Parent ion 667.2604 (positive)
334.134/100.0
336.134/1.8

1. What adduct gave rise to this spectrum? [2M+H]+
2. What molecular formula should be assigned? C15H19N5O2S
3. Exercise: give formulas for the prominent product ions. 334.134 C15H20N5O2S+
4. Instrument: Bruker timsTOF Pro 2
5. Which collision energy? 20 eV
6. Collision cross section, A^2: 248.2
